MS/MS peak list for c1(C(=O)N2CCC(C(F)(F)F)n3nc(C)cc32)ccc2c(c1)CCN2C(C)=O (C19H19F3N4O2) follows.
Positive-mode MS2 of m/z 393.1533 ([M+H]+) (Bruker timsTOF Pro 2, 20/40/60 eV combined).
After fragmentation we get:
tall, > 30 %: [146.061 [C9H8NO+]	188.071 [C11H10NO2+]	393.154 [C19H20F3N4O2+]]
medium, 5–30 %: [118.065 [C8H8N+]]
short, ≤ 5 %: [117.057	91.055]
